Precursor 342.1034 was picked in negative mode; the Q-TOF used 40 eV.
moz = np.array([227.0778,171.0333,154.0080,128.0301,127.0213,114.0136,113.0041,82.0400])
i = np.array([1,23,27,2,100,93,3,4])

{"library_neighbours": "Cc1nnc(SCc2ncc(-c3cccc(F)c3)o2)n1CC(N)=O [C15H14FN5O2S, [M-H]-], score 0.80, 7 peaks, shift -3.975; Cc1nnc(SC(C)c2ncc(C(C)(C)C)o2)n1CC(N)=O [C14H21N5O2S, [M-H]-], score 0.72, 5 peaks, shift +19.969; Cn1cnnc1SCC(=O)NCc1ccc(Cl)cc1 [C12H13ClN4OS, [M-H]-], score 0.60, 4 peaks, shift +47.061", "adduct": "[M-H]-", "neutral_mass": "343.1103", "formula": "C16H17N5O2S", "smiles": "Cc1nnc(SC(C)c2ncc(-c3ccccc3)o2)n1CC(N)=O"}
